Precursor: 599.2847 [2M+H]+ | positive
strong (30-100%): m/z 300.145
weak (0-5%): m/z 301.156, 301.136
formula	C15H17N5O2
instrument	Bruker timsTOF Pro 2
collision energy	20 eV
ccs	232.4
